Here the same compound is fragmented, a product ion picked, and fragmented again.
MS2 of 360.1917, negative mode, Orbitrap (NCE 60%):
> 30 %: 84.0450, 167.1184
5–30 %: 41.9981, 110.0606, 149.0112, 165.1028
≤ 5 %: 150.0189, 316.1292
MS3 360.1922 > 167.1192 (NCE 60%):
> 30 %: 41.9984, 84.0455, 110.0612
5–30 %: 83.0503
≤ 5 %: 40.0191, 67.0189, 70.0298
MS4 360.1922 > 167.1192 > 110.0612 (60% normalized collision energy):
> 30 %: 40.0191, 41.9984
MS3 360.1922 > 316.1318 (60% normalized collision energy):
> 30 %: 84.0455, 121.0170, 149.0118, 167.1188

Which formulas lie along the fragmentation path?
C19H26N3O4- -(C10H11NO3)-> C9H15N2O- -(C3H7N)-> C6H8NO-
C19H26N3O4- -(C3H8)-> C16H18N3O4-
Question: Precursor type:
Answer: [M-H]-
Question: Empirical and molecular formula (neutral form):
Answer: C19H27N3O4
Question: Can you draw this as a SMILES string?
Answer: CCOc1cc(NC(=O)N2CCC(NC(=O)C3CC3)CC2)ccc1OC
